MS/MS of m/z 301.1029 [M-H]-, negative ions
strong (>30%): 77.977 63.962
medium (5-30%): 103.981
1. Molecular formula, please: C13H19FN2O3S
2. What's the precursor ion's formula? C13H18FN2O3S-
3. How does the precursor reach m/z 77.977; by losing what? C12H16FN2O
4. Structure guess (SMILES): CN(C)C(=O)C(C)(C)NS(=O)(=O)Cc1ccc(F)cc1
5. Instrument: Bruker timsTOF Pro 2
6. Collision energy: 60 eV
7. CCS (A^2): 166.0
